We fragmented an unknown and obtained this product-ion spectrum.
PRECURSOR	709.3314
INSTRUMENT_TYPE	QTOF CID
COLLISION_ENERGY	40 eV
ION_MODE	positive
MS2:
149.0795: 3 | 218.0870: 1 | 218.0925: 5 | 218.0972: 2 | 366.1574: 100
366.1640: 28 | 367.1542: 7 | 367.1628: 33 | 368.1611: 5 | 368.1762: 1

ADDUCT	[2M+Na]+
FORMULA	C19H22FN3O2
SMILES	CC(=O)N1CCCC(c2nc(C3(c4ccc(F)cc4)CCC3)no2)C1
